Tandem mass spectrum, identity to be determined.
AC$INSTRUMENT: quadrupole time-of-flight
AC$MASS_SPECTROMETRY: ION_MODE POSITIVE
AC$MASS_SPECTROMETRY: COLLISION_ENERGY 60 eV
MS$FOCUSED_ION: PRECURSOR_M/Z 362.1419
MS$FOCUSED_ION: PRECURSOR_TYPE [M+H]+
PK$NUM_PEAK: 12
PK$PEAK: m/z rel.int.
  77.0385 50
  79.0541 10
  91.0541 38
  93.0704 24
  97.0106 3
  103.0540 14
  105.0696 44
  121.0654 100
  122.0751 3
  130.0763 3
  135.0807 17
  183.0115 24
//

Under [M+H]+, neutral M equals 362.1419 - 1.0073 = 361.1346 Da.
Elemental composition C19H23NO4S (-0.4 ppm, RDBE 9), picked from 79 formulas within 10 ppm.
Interpreting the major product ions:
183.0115 C8H7O3S+, loss of C11H17NO
135.0807 C9H11O+, loss of C10H13NO3S
121.0654 C8H9O+, loss of C11H15NO3S
105.0696 C8H9+, loss of C11H15NO4S
93.0704 C7H9+, loss of C12H15NO4S
91.0541 C7H7+, loss of C12H17NO4S; benzyl/tropylium
77.0385 C6H5+, loss of C13H19NO4S; phenyl
Top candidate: 2-methanesulfonyl-N-[(2-methyl-4-propoxyphenyl)methyl]benzamide, C19H23NO4S, SMILES CCCOc1ccc(CNC(=O)c2ccccc2S(C)(=O)=O)c(C)c1
